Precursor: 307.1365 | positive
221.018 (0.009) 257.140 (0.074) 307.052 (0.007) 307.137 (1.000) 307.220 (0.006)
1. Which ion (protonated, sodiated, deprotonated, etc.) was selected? [M+H]+
2. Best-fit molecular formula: C15H16F2N4O
3. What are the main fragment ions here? 257.140 C14H17N4O+
4. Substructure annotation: amide, pyridine, piperidine, pyrazole
5. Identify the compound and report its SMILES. n1cc2ncccc2n1CC(=O)N1CCC2(CC1)CC2(F)F
6. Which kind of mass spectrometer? Orbitrap ID-X
7. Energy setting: NCE 20
